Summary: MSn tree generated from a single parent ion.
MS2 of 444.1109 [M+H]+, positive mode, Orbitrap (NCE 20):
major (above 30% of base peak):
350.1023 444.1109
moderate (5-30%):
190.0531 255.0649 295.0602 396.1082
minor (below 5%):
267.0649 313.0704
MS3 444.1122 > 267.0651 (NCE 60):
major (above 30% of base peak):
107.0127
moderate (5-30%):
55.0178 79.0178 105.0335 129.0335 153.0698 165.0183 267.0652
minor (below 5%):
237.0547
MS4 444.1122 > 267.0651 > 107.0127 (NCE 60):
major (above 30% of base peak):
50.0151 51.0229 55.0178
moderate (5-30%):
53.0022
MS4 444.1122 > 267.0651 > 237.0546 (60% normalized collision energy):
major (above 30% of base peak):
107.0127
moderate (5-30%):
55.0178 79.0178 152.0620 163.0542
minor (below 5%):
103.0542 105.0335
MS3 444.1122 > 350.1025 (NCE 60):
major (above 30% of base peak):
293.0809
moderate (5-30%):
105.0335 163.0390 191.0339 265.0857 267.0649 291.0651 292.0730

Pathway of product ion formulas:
C22H22NO7S+ -(C6H11NO3S)-> C16H11O4+ -(CH2O)-> C15H9O3+
C22H22NO7S+ -(C2H6O2S)-> C20H16NO5+
Predicted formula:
C22H21NO7S
Translate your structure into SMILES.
O=C(COc1cc(O)c2c(=O)cc(-c3ccccc3)oc2c1)NC(CCSC)C(=O)O
